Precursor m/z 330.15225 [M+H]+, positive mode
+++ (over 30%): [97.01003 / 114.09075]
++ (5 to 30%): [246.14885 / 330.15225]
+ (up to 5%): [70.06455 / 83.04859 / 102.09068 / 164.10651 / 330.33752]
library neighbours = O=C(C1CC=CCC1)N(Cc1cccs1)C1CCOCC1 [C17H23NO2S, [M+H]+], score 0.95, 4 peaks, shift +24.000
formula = C19H23NO2S
groups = amide; benzene ring; thiophene
smiles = O=C(CCc1ccccc1)N(Cc1cccs1)C1CCOCC1
instrument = Orbitrap ID-X
collision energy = 15% (normalized)
